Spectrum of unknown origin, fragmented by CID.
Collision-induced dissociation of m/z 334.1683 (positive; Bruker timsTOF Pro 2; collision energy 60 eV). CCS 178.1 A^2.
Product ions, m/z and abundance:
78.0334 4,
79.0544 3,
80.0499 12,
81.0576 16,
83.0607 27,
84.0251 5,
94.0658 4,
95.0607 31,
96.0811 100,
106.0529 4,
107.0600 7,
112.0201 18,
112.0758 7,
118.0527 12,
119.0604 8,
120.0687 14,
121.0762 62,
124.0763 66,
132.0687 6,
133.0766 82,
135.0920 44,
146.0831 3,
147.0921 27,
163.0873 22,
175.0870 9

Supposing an [M+H]+ ion, M works out to 334.1683 - 1.0073 = 333.1610 Da.
Candidates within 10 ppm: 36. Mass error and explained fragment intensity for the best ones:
C18H24ClN3O +0.7 ppm, 99%
C16H20FN5O2 +2.8 ppm, 100%
C11H21ClFN9 +5.3 ppm, 100%
C19H19N5O +6.2 ppm, 99%
No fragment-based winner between C16H20FN5O2 and C11H21ClFN9; C16H20FN5O2 is assigned (+2.8 ppm, RDBE 9).
Subformula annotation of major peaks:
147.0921 C9H11N2+, loss of C7H10FN3O2
135.0920 C8H11N2+, loss of C8H10FN3O2
133.0766 C8H9N2+, loss of C8H12FN3O2
121.0762 C7H9N2+, loss of C9H12FN3O2
112.0201 C5H3FNO+, loss of C11H18N4O
96.0811 C6H10N+, loss of C10H11FN4O2
95.0607 C5H7N2+, loss of C11H14FN3O2
83.0607 C4H7N2+, loss of C12H14FN3O2
80.0499 C5H6N+, loss of C11H15FN4O2
Which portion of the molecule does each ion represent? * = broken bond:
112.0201 *C(=O)c1cc(F)c[nH]1
95.0607 *C(*)c1nccn1C
83.0607 *c1nccn1C
Output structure CN1C(=O)CCC(CNC(=O)c2cc(F)c[nH]2)C1c1nccn1C, formula C16H20FN5O2.
